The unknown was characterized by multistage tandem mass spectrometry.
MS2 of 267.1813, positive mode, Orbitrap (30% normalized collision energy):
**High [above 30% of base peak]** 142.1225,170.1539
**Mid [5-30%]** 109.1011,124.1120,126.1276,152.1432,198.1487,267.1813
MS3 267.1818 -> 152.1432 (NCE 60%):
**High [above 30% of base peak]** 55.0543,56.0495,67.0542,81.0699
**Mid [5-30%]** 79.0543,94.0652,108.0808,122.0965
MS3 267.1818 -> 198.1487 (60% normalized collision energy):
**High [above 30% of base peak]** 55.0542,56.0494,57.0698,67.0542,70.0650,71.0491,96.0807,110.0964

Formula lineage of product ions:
C13H23N4O2+ -(C3H5N3O2)-> C10H18N+
C13H23N4O2+ -(C2H3N3)-> C11H20NO2+
What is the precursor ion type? [M+H]+. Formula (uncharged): C13H22N4O2. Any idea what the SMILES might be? CCCC1(CO)CCCN1C(=O)C(C)n1cncn1.
